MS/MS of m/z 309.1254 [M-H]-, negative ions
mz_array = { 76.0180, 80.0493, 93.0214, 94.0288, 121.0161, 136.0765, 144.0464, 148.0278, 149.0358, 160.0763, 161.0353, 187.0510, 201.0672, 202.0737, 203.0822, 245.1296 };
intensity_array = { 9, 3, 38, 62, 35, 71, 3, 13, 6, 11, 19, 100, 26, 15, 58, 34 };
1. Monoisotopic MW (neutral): 310.1329
2. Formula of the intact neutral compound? C15H19FN2O4
3. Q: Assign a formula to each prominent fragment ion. 203.0822 C11H11N2O2-, 187.0510 C10H7N2O2-, 136.0765 C8H10NO-, 121.0161 C6H3NO2-, 94.0288 C5H4NO-
4. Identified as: 2-[(2R,4R)-4-fluoro-1-[6-(propan-2-yloxy)pyridine-3-carbonyl]pyrrolidin-2-yl]acetic acid
5. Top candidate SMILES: CC(C)Oc1ccc(C(=O)N2CC(F)CC2CC(=O)O)cn1
6. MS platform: Bruker timsTOF Pro 2
7. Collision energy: 40 eV
8. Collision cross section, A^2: 201.1
